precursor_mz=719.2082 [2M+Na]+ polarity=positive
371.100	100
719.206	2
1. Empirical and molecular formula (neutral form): C15H16F4N2O3
2. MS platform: Bruker timsTOF Pro 2
3. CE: 20 eV
4. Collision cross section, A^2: 250.7
